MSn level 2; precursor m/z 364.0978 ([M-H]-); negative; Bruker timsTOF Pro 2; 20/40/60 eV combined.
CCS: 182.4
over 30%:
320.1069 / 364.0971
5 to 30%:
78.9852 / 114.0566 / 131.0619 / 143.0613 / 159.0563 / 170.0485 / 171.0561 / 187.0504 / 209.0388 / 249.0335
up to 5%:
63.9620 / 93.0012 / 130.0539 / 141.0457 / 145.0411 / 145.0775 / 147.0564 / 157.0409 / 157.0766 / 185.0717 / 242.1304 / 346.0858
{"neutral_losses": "CO2 (carbon dioxide) to 320.1069", "formula": "C16H19N3O5S", "smiles": "CS(=O)(=O)Cc1nc2ccccc2n1CC(=O)N1CCCC1C(=O)O"}
